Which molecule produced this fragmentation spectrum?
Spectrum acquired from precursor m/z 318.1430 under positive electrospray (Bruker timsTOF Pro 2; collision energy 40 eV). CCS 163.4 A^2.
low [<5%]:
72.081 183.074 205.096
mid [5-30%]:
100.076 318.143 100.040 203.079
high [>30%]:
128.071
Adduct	[M+H]+
Formula	C14H18F3N3O2
Smiles	FC(F)(F)c1cn2c(n1)CCC(CN(C)C1CCOC1=O)C2
